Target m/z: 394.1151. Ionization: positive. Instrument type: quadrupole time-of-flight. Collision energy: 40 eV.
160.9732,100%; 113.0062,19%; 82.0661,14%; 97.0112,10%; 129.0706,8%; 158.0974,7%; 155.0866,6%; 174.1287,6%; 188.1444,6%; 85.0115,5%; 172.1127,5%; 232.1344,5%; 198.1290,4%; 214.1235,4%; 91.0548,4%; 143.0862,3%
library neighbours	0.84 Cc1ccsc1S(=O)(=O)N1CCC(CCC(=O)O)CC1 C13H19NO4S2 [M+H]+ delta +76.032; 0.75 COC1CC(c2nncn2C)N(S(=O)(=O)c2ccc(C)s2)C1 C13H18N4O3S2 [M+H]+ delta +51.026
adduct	[M+H]+
neutral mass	393.1069
formula	C19H23NO4S2
fragments	188.1444 C13H18N+; 174.1287 C12H16N+; 160.9732 C5H5O2S2+; 158.0974 C11H12N+; 155.0866 C12H11+; 129.0706 C10H9+; 97.0112 C5H5S+; 82.0661 C5H8N+
smiles	Cc1ccsc1S(=O)(=O)N1CCC(C(CC(=O)O)c2ccccc2)CC1
